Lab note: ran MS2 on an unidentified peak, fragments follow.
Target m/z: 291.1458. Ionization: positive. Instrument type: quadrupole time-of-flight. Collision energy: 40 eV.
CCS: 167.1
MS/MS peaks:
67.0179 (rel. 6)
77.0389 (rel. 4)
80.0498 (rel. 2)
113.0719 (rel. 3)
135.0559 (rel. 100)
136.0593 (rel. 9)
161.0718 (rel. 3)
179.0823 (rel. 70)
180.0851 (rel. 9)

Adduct [M+H]+ -> M = 291.1458 - 1.0073 = 290.1385 Da
Only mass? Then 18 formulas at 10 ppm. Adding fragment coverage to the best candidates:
C14H18N4O3 +2.2 ppm, 96%
C8H19N8O2P +5.7 ppm, 96%
C12H15FN8 -6.4 ppm, 58%
Parsimony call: C14H18N4O3 (+2.2 ppm, RDBE 8) beats C8H19N8O2P, which covers the fragments equally but needs more heteroatom kinds.
Diagnostic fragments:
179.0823 C9H11N2O2+, loss of C5H8N2O
135.0559 C7H7N2O+, loss of C7H12N2O2
113.0719 C5H9N2O+, loss of C9H10N2O2
67.0179 C4H3O+, loss of C10H16N4O2
Here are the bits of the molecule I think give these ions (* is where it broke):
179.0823 *C(=O)c1n[nH]c2c1CC(C)OC2C
113.0719 *N(C)Cc1ccon1
Result: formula C14H18N4O3, SMILES CC1Cc2c(C(=O)N(C)Cc3ccon3)n[nH]c2C(C)O1
